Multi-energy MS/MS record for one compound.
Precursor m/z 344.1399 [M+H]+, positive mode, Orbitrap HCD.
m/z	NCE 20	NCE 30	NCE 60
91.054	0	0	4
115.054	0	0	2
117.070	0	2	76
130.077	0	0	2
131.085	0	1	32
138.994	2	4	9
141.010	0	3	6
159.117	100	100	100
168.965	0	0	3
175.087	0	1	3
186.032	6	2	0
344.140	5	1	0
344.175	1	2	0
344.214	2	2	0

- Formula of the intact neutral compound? C20H22ClNO2
- So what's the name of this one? 2-(4-chlorophenoxy)-N-[1-(5,6,7,8-tetrahydro-2-naphthalenyl)ethyl]acetamide
- Deduced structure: c1cc(C(C)NC(=O)COc2ccc(Cl)cc2)cc2c1CCCC2
